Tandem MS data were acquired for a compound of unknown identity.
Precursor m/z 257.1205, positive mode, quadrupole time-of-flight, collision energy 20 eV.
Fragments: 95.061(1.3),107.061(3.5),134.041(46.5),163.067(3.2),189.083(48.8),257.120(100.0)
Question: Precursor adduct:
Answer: [M+H]+
Question: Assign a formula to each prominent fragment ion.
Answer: 189.083 C11H10FN2+, 134.041 C8H5FN+, 107.061 C6H7N2+
Question: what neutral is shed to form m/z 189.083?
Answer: C3H4N2
Question: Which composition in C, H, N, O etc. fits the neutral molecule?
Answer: C14H13FN4
Question: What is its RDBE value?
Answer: 10
Question: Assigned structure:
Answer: N#Cc1ccc(CN2CC(n3cccn3)C2)c(F)c1
